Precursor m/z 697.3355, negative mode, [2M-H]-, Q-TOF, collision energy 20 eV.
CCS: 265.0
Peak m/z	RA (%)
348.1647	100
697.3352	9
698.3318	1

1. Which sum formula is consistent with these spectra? C19H27NO3S
2. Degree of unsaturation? 7
